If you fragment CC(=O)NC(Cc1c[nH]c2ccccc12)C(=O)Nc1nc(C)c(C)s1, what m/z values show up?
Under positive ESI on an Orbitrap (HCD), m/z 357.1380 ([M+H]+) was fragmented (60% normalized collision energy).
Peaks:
BIG PEAKS (above 30% of base peak): 129.048 159.091
MID-SIZE PEAKS (5-30%): 87.026 130.065 132.080
SMALL PEAKS (below 5%): 170.059
